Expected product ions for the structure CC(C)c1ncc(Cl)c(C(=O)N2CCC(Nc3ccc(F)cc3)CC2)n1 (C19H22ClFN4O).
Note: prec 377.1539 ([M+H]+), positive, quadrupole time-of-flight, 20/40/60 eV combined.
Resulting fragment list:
266.1064 999 C13H17ClN3O+
155.0378 971
377.1552 814 C19H23ClFN4O+
112.9905 638 C4H2ClN2+
212.0595 301 C9H11ClN3O+
84.0813 188 C5H10N+
85.9796 132
183.0325 106 C8H8ClN2O+
294.0815 79
110.0605 57 C6H8NO+
157.0530 41 C7H10ClN2+
Ion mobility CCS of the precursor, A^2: 182.3
